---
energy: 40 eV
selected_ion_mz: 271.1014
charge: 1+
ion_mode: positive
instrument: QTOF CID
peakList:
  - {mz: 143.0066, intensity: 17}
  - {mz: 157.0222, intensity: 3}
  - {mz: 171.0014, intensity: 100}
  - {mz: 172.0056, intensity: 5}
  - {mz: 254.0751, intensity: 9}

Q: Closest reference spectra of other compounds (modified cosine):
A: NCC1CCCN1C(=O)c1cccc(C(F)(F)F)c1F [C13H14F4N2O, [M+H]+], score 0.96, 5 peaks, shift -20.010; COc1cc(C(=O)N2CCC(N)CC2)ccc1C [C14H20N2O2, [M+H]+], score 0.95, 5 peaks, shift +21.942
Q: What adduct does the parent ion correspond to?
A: [M+H]+
Q: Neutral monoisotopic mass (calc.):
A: 270.0935
Q: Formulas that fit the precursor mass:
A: C15H20Cl2 (-0.3 ppm), C13H16ClFN2O (+2.2 ppm), C13H18O4S (+5.7 ppm), C11H20F2OS2 (+6.5 ppm), C10H22O4S2 (-6.8 ppm); 27 CHNOPSFCl formulas within 10 ppm
Q: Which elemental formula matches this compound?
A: C13H16ClFN2O
Q: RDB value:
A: 6
Q: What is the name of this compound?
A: 1-[1-(2-chloro-4-fluoro-5-methylbenzoyl)pyrrolidin-2-yl]methanamine
Q: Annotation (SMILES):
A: Cc1cc(C(=O)N2CCCC2CN)c(Cl)cc1F
